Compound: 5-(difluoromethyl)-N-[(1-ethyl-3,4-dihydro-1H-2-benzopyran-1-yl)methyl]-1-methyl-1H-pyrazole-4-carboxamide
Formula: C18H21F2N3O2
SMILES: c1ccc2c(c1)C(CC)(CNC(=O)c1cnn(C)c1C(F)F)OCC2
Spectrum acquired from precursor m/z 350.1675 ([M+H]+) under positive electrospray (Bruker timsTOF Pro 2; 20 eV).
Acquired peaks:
**intense (over 30%)** 156.057 [C6H7FN3O+],157.102 [C12H13+],159.037 [C6H5F2N2O+],175.112 [C12H15O+],176.063 [C6H8F2N3O+],350.168 [C18H22F2N3O2+]
**moderate (5 to 30%)** 129.070 [C10H9+],174.128 [C12H16N+],310.155 [C18H20N3O2+],330.162 [C18H21FN3O2+],332.157 [C18H20F2N3O+]
**faint (up to 5%)** 105.071,117.071,131.086 [C10H11+],133.063 [C9H9O+],136.051 [C6H6N3O+],142.078 [C6H9FN3+]
